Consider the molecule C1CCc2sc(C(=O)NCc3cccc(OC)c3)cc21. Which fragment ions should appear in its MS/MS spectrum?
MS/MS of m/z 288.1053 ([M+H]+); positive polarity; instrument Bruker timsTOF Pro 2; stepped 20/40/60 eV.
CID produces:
77.039/0.11 "C6H5+"|78.047/0.09 "C6H6+"|91.055/0.33 "C7H7+"|121.065/1.00 "C8H9O+"|151.022/0.37 "C8H7OS+"|288.106/0.32 "C16H18NO2S+"
